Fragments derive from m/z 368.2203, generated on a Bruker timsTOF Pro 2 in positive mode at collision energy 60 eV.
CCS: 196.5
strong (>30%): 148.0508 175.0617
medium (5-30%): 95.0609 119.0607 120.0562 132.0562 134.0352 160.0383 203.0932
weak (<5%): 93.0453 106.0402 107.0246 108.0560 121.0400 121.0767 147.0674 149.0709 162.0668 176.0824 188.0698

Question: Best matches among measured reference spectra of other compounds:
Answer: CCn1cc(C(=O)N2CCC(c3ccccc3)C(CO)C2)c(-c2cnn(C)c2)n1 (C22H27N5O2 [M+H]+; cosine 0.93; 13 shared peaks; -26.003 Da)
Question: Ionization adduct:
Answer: [M+H]+
Question: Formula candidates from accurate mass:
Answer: C21H28F3NO (+2.0 ppm), C19H25N7O (+2.6 ppm), C13H27F2N7O3 (-3.6 ppm), C16H29N7OS (-6.6 ppm), C13H30FN7O2S (-9.7 ppm); 36 CHNOPSFCl formulas within 10 ppm
Question: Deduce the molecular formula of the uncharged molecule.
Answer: C19H25N7O
Question: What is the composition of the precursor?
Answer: C19H26N7O+
Question: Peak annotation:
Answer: 175.0617 C8H7N4O+, 148.0508 C7H6N3O+, 120.0562 C6H6N3+
Question: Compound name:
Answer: 1-ethyl-1'-methyl-4-[4-(3-methyl-1H-pyrazol-4-yl)piperidine-1-carbonyl]-1H,1'H-3,4'-bipyrazole
Question: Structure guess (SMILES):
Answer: n1cc(-c2nn(CC)cc2C(=O)N2CCC(c3c[nH]nc3C)CC2)cn1C
